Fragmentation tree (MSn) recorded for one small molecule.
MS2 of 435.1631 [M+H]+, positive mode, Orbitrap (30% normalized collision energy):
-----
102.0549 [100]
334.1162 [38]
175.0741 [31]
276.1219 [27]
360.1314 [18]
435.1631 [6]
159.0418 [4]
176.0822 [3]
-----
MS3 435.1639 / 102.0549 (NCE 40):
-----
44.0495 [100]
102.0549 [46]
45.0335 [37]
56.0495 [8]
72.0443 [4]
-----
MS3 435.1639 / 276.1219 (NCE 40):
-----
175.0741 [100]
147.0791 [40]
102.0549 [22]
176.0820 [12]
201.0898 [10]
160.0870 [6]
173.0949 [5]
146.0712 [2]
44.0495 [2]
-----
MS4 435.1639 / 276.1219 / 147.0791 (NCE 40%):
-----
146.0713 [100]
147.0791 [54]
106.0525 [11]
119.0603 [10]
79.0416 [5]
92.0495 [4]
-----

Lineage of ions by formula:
C21H22F3N4O3+, minus C17H14F3N3O gives C4H8NO2+
formula: C21H21F3N4O3
smiles: Cc1nc2ccc(NCc3cccc(C(F)(F)F)c3)cc2n(CCNC(=O)CO)c1=O
